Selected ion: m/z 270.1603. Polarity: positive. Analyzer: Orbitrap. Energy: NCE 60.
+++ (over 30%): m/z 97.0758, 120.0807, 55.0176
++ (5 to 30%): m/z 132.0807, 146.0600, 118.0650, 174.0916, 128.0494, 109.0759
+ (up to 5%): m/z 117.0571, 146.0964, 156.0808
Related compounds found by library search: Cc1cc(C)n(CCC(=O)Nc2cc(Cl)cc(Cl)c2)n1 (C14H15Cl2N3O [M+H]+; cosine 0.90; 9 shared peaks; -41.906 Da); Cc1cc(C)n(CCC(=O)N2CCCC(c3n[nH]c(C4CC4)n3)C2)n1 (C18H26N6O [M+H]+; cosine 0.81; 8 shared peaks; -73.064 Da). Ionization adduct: [M+H]+. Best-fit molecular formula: C16H19N3O. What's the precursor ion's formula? C16H20N3O+. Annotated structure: Cc1cc(C)n(CCC(=O)N2CCc3ccccc32)n1.
